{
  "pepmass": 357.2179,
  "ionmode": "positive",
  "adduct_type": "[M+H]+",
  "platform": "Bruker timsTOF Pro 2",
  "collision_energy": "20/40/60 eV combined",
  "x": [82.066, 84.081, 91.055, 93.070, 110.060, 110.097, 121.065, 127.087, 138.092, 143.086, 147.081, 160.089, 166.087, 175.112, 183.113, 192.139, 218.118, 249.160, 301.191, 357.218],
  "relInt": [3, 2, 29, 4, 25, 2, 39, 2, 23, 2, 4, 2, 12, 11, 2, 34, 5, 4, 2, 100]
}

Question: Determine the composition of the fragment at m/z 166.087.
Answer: C9H12NO2+
Question: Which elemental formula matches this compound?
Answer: C21H28N2O3
Question: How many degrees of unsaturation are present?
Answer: 9
Question: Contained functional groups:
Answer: amide, methoxy, benzene ring, pyrrolidine
Question: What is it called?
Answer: 2-(3,5-diethyl-1,2-oxazol-4-yl)-1-{2-[(2-methoxyphenyl)methyl]pyrrolidin-1-yl}ethan-1-one
Question: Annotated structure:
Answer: CCc1noc(CC)c1CC(=O)N1CCCC1Cc1ccccc1OC
